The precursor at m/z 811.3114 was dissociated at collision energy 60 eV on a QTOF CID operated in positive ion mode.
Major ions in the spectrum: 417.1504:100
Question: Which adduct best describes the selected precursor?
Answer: [2M+Na]+
Question: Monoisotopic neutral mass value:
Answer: 394.1605
Question: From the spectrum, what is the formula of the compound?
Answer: C22H20F2N4O
Question: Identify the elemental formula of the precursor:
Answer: C44H40F4N8NaO2+
